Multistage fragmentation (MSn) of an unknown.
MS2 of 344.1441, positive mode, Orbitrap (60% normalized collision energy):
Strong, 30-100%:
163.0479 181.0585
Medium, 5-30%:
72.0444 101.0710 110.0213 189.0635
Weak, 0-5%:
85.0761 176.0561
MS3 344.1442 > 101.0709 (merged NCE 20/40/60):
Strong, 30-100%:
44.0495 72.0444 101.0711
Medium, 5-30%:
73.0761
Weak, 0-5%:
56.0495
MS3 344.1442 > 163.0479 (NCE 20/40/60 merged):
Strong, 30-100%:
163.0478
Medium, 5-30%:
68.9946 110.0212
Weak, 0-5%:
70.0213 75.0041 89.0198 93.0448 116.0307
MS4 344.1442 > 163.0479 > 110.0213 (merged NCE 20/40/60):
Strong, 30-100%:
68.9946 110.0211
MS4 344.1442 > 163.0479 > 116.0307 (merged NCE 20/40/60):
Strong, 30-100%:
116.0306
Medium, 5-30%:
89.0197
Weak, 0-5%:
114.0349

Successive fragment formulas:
C13H17F3N7O+ -(C9H8F3N5)-> C4H9N2O+
C13H17F3N7O+ -(C7H11N5O)-> C6H6F3N2+ -(C3H3N)-> C3H3F3N+
C13H17F3N7O+ -(C7H11N5O)-> C6H6F3N2+ -(CH2FN)-> C5H4F2N+
1. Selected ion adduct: [M+H]+
2. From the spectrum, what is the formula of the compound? C13H16F3N7O
3. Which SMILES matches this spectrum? Cn1nc(Cn2cc(CN3CCNC(=O)C3)nn2)cc1C(F)(F)F
